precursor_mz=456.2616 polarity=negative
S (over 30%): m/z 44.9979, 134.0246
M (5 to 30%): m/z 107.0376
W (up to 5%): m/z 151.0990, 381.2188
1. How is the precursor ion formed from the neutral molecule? [M+HCOO]-
2. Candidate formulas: C23H33N5O2 (-0.1 ppm), C20H37ClF3N3 (+1.4 ppm), C18H33F4N5O (+3.1 ppm); 18 CHNOPSFCl formulas within 5 ppm
3. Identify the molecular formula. C23H33N5O2
4. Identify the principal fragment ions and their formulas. 134.0246 C7H4NO2-; 107.0376 C6H5NO-
5. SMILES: CCCNc1cc(N2CCC(CCC(=O)Nc3ccc(OCC)cc3)CC2)ncn1
6. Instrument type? Orbitrap ID-X
7. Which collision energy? NCE 60%
